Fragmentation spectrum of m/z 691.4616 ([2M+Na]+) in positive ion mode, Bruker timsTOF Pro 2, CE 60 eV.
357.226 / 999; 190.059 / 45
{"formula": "C18H30N4O2", "fragments": "357.226 C18H30N4NaO2+; 190.059 C7H9N3NaO2+", "smiles": "Cc1noc(CCCNC(=O)N2CCCC3(CCCCCC3)C2)n1", "name": "N-[3-(3-methyl-1,2,4-oxadiazol-5-yl)propyl]-2-azaspiro[5.6]dodecane-2-carboxamide"}
